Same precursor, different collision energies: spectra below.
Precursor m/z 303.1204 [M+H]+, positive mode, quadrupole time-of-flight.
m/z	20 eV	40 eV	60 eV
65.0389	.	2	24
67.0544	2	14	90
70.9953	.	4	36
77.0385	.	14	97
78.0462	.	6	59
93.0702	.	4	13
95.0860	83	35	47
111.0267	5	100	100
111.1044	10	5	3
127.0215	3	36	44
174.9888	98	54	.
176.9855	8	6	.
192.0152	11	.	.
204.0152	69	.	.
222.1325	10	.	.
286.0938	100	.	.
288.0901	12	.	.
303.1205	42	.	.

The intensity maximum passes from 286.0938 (C13H20NO2S2+) at low energy to 111.0267 (C6H7S+) at high energy.
What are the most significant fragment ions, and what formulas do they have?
286.0938 C13H20NO2S2+; 204.0152 C7H10NO2S2+; 192.0152 C6H10NO2S2+; 174.9888 C6H7O2S2+; 111.1044 C7H13N+; 111.0267 C6H7S+; 95.0860 C7H11+; 93.0702 C7H9+
Elemental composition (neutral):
C13H22N2O2S2
Connectivity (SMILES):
Cc1cc(S(=O)(=O)NCC2(N)CCCCC2)c(C)s1
What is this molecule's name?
N-[(1-aminocyclohexyl)methyl]-2,5-dimethylthiophene-3-sulfonamide
